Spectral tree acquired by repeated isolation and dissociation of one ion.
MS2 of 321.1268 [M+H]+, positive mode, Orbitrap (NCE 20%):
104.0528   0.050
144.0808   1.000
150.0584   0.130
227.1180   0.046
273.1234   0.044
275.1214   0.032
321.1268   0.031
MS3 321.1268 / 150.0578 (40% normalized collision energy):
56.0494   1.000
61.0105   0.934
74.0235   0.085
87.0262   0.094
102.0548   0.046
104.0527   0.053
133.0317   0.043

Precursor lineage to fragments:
C16H21N2O3S+, minus C11H9NO gives C5H12NO2S+
{"formula": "C16H20N2O3S", "class": "Organic acids and derivatives / Carboxylic acids and derivatives", "smiles": "CSCCC(NC(=O)Cc1c(C)[nH]c2ccccc12)C(=O)O"}
